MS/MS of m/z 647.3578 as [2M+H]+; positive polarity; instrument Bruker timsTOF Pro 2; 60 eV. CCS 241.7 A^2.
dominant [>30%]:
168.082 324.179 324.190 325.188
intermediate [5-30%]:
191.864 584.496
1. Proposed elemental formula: C18H21N5O
2. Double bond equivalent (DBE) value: 11
3. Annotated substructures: amide; benzene ring; indole
4. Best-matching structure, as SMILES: CC(C)c1nnc2n1CCN(C(=O)c1cccc3cc[nH]c13)C2C
